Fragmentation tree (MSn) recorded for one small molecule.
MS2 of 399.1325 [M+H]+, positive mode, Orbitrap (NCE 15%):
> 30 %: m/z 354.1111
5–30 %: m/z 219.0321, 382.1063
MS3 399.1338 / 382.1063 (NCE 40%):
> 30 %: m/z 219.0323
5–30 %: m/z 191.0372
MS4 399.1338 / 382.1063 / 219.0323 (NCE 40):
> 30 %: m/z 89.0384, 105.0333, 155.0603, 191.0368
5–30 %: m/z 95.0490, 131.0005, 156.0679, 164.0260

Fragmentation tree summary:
C19H20ClN6O2+, minus H3N gives C19H17ClN5O2+, minus C8H9N3O gives C11H8ClN2O+
Formula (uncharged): C19H19ClN6O2. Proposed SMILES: Cn1ncc2c1CCN(C(=O)c1ccc(Cn3cc(Cl)cn3)cc1)C2C(N)=O.
